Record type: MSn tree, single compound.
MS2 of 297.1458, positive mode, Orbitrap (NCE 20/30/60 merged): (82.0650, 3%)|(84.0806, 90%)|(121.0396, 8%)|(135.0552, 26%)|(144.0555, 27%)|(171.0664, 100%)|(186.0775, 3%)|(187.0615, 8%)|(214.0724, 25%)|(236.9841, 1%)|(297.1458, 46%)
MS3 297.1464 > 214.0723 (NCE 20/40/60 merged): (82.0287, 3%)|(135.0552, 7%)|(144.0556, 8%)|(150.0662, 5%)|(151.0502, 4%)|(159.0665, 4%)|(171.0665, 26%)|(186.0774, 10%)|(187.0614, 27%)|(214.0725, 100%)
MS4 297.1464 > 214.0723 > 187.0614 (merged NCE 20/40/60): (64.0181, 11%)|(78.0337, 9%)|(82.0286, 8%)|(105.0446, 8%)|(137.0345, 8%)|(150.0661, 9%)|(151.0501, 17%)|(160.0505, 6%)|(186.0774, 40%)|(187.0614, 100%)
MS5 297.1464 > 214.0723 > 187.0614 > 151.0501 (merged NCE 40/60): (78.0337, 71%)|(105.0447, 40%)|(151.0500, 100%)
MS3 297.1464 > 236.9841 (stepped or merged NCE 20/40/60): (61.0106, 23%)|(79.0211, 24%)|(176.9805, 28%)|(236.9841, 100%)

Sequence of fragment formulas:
C15H17N6O+ -(C5H9N)-> C10H8N5O+ -(CHN)-> C9H7N4O+
Q: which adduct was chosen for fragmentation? [M+H]+. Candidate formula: C15H16N6O. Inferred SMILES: CN1CCCC1c1nc(-c2ccnc(-n3ccnc3)c2)no1.
